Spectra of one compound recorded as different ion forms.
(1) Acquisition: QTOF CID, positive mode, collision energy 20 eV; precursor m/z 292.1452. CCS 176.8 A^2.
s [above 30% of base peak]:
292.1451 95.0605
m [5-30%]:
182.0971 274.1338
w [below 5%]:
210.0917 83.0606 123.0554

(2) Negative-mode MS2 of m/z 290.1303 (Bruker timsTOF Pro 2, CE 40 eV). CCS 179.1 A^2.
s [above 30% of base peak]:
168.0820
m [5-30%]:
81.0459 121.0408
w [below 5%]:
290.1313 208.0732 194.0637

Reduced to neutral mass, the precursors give 291.1379 from 292.1452 as [M+H]+; 291.1376 from 290.1303 as [M-H]-.
Question: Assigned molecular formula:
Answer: C18H17N3O
Question: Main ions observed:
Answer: from the [M-H]- precursor, 168.0820 C12H10N-, 121.0408 C6H5N2O-, 81.0459 C4H5N2-
Question: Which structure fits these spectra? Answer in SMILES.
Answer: Cc1cnn(CC(=O)Nc2ccc(-c3ccccc3)cc2)c1
Question: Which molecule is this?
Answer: N-{[1,1'-biphenyl]-4-yl}-2-(4-methyl-1H-pyrazol-1-yl)acetamide
